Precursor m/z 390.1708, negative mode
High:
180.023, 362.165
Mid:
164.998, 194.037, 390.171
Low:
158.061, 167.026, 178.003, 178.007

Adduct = [M-H]-
Candidate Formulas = C19H26ClN5O2 (+1.5 ppm), C12H28F2N5O5P (-3.9 ppm), C14H26ClF4N5O (+4.8 ppm), C15H28F3NO7 (-9.5 ppm); 88 CHNOPSFCl formulas within 10 ppm
Formula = C19H26ClN5O2
Smiles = COc1ccc(Cl)c(-c2cn(CC(=O)NC3CCN(C(C)C)CC3)nn2)c1
Instrument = Bruker timsTOF Pro 2
Collision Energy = 20/40/60 eV combined
Ccs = 203.4
